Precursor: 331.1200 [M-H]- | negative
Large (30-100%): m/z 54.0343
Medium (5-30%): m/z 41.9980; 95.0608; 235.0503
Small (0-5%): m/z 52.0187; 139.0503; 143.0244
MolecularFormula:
C19H16N4O2
Annotated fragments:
235.0503 C14H7N2O2-, 95.0608 C5H7N2-, 41.9980 CNO-
Marker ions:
41.9980 = cyanate
Functional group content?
amide; benzene ring; pyrazole
Best-matching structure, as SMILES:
Cc1cc(C(=O)Nc2cccc(-c3nc4ccccc4o3)c2)n(C)n1
Instrument:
Orbitrap ID-X
Collision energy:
NCE 60
